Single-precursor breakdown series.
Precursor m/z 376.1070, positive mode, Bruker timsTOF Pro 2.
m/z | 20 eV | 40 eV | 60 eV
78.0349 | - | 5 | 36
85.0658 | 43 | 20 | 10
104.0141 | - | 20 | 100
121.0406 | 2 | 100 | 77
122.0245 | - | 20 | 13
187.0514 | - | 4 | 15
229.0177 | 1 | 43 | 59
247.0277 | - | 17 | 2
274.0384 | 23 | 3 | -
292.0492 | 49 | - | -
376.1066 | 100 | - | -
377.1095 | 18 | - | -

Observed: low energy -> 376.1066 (C18H19ClN3O4+) base peak; high energy -> 104.0141 (C6H2NO+) base peak.
Adduct	[M+H]+
Formula	C18H18ClN3O4
Smiles	NC(=O)c1cccc(C(=O)Nc2cc(Cl)ccc2OCC2CCCO2)n1
Name	N2-{5-chloro-2-[(oxolan-2-yl)methoxy]phenyl}pyridine-2,6-dicarboxamide
